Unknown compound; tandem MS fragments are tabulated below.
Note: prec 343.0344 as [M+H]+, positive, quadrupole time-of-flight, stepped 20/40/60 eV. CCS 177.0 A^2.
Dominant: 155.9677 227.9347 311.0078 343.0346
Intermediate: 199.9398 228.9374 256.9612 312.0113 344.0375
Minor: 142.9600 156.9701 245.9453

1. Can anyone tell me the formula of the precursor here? C14H16ClN2O2S2+
2. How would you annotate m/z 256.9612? C9H6ClN2OS2+
3. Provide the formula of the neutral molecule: C14H15ClN2O2S2
4. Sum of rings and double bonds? 8
5. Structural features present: amide; methoxy; piperidine; thiophene; thiazole; aryl chloride
6. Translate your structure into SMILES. COC1CCN(C(=O)c2csc(-c3ccc(Cl)s3)n2)CC1
